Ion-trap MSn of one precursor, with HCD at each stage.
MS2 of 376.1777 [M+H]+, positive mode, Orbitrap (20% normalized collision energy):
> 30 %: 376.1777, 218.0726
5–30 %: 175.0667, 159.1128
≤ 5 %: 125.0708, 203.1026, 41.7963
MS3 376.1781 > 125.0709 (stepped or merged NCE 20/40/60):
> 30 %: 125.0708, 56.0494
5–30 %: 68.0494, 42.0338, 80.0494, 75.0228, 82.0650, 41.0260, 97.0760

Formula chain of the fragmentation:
C18H23FN5O3+ -(C12H14FN3O2)-> C6H9N2O+
Identify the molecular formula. C18H22FN5O3. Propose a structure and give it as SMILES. N1(C(=O)NCc2ccc(-n3ccnc3)c(F)c2)CCN(C(=O)COC)CC1.
